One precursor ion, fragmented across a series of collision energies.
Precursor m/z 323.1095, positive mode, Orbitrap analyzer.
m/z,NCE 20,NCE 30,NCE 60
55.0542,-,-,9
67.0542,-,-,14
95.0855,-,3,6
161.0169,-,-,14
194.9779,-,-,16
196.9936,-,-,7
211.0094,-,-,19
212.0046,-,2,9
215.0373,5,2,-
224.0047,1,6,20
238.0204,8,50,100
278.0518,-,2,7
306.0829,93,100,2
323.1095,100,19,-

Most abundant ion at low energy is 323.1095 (C15H20ClN4S+); at high energy it is 238.0204 (C10H9ClN3S+).
Q: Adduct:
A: [M+H]+
Q: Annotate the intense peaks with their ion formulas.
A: 306.0829 C15H17ClN3S+; 238.0204 C10H9ClN3S+; 224.0047 C9H7ClN3S+; 194.9779 C8H4ClN2S+; 161.0169 C8H5N2S+; 67.0542 C5H7+
Q: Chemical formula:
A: C15H19ClN4S
Q: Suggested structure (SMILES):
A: CC(N)C1CCCN(c2ccc(-c3ccc(Cl)s3)nn2)C1
Q: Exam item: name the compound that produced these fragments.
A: 1-{1-[6-(5-chlorothiophen-2-yl)pyridazin-3-yl]piperidin-3-yl}ethan-1-amine
